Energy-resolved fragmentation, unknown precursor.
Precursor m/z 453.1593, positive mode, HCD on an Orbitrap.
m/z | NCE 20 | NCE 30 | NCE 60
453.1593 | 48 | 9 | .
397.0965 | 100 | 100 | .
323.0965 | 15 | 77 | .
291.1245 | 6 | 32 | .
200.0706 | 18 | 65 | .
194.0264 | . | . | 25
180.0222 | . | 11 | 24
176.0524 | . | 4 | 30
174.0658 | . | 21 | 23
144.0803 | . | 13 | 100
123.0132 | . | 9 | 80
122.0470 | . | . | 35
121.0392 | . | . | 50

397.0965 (C19H17N4O4S+) is most intense at low collision energy but is overtaken by 144.0803 (C10H10N+) at high collision energy.
adduct	[M+H]+
fragments	397.0965 C19H17N4O4S+; 323.0965 C17H15N4OS+; 200.0706 C12H10NO2+; 180.0222 C7H6N3OS+; 176.0524 C10H10NS+; 144.0803 C10H10N+
formula	C23H24N4O4S
smiles	CC(C)(C)OC(=O)CN1C(=O)C(Sc2nnc(-c3ccncc3)o2)CCc2ccccc21
